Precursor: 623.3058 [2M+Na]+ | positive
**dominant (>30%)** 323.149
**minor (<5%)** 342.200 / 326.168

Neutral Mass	300.1586
Formula	C16H20N4O2
Fragments	323.149 C16H20N4NaO2+
Instrument	Bruker timsTOF Pro 2
Collision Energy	20/40/60 eV combined
Ccs	241.5
